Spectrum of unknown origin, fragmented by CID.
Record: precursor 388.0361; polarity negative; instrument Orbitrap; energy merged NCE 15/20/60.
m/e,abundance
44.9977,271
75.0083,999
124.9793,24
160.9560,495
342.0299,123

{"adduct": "[M+HCOO]-", "neutral_mass": "343.0378", "precursor_ion": "C16H16Cl2NO6-", "fragments": "342.0299 C15H14Cl2NO4-, 160.9560 C6H3Cl2O-", "neutral_losses": "CH2O2 (formic acid from the adduct) to 342.0299", "formula": "C15H15Cl2NO4", "rdbe": "8", "groups": "amide; alcohol; benzene ring; furan; aryl chloride", "smiles": "Cc1ccc(C(O)CNC(=O)COc2ccc(Cl)cc2Cl)o1"}
